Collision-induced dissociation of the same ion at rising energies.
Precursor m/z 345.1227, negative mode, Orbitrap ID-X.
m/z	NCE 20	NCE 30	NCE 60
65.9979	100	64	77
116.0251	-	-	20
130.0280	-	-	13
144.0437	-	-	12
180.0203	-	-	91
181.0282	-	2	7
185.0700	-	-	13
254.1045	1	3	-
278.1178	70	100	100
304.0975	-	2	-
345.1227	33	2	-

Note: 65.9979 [C3NO-] is the top peak at low CE, replaced by 278.1178 [C13H17ClN5-] once the energy is high.
adduct: [M-H]-
fragments: 278.1178 C13H17ClN5-; 185.0700 C9H7N5-; 144.0437 C7H4N4-; 130.0280 C6H2N4-; 116.0251 C6H2N3-; 65.9979 C3NO-
formula: C16H19ClN6O
smiles: C1CC(C)C(N(C)c2nc(Cl)nc3[nH]ccc23)CN1C(=O)CC#N
